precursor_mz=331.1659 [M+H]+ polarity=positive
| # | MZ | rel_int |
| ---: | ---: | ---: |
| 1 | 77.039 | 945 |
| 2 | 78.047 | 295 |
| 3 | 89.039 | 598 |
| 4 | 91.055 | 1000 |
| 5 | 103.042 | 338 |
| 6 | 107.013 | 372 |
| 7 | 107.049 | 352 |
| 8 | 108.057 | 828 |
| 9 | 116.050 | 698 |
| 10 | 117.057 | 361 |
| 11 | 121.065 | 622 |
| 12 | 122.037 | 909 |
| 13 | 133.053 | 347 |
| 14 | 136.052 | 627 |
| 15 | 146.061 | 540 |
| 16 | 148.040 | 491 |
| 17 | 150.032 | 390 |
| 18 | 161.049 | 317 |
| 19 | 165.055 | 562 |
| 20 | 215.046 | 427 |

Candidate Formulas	C11H19F5N6 (-1.6 ppm), C18H22N2O4 (+2.0 ppm), C16H24F2N2OS (+2.7 ppm), C16H27FN2S2 (-4.1 ppm), C9H21F3N8S (+7.3 ppm); 47 CHNOPSFCl formulas within 10 ppm
Formula	C18H22N2O4
Fragments	136.052 C8H8O2+, 122.037 C7H6O2+, 108.057 C7H8O+, 91.055 C7H7+, 77.039 C6H5+
Diagnostic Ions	77.039 = phenyl
Rdbe	9
Smiles	COc1ccc(OC)c(-c2cc(C(=O)N(C)C(C)C3CC3)no2)c1
Instrument	Bruker timsTOF Pro 2
Collision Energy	60 eV
Ccs	260.9
